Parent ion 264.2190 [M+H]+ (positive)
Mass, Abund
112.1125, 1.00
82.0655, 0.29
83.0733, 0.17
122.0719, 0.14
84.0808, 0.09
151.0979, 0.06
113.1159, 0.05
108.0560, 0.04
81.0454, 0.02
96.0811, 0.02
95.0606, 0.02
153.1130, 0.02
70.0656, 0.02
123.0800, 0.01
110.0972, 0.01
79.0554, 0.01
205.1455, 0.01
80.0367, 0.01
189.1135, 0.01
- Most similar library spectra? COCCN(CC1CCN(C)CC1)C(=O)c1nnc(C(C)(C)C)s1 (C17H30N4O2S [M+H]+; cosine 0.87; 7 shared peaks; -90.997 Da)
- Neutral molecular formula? C14H25N5
- Annotated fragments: 151.0979 C7H11N4+; 122.0719 C6H8N3+; 112.1125 C7H14N+; 108.0560 C5H6N3+; 84.0808 C5H10N+; 83.0733 C5H9N+; 82.0655 C5H8N+
- Neutral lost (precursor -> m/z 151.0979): C7H15N
- Are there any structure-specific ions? 84.0808 = tetrahydropyridinium (piperidine type)
- Determine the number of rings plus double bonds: 5
- 2D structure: CN1CCC(CN(C)c2ccnc(N(C)C)n2)CC1
- Which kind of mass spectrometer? Bruker timsTOF Pro 2
- Energy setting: 60 eV
- Collision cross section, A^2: 166.7
